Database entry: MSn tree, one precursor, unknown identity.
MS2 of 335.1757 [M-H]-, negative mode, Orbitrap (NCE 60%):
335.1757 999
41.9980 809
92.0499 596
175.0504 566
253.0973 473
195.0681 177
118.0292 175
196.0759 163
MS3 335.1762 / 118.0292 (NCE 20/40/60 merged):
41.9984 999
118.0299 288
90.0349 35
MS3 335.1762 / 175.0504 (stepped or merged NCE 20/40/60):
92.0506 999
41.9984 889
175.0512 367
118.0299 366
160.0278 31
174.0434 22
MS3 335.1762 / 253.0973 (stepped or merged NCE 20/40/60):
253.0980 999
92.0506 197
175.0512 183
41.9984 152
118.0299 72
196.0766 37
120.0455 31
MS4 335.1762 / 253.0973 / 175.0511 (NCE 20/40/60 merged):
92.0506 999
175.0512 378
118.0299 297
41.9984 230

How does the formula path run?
C21H23N2O2-, minus C14H19NO gives C7H4NO-
C21H23N2O2-, minus C12H16 gives C9H7N2O2-
C21H23N2O2-, minus C6H10 gives C15H13N2O2-, minus C6H6 gives C9H7N2O2-
Neutral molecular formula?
C21H24N2O2
Structure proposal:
CN(C(=O)c1cccc(NC(=O)c2ccccc2)c1)C1CCCCC1
